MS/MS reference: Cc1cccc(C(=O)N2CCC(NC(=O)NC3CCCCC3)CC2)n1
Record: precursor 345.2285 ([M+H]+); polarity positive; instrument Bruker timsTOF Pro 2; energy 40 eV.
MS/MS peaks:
92.0501|100 <C6H6N+>
120.0448|64 <C7H6NO+>
246.1243|50 <C13H16N3O2+>
203.1184|42 <C12H15N2O+>
137.0713|37 <C7H9N2O+>
84.0814|31 <C5H10N+>
149.0715|13 <C8H9N2O+>
220.1451|12 <C12H18N3O+>
110.0605|5 <C6H8NO+>
83.0861|5 <C6H11+>
100.1126|3 <C6H14N+>
138.0555|2 <C7H8NO2+>
Collision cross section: 185.2
